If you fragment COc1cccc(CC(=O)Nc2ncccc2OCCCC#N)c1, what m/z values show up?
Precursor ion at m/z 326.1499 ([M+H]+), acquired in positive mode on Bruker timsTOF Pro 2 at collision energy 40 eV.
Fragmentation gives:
178.098 100 C9H12N3O+
161.071 6 C9H9N2O+
149.060 4 C9H9O2+
133.040 2 C7H5N2O+
121.065 59 C8H9O+
111.056 65 C5H7N2O+
110.048 21 C5H6N2O+
94.029 4 C5H4NO+
93.045 3 C5H5N2+
91.055 7 C7H7+
Ion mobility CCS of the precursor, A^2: 173.1
